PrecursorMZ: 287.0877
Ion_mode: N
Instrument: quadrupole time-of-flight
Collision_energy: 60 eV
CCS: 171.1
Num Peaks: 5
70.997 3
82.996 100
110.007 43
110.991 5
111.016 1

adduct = [M-H]-
neutral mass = 288.0944
formula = C12H17FN2O3S
fragments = 110.991 C5H3OS-; 110.007 C5H4NS-
smiles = CCOC(=O)c1sc(NC(=O)NCCCF)cc1C
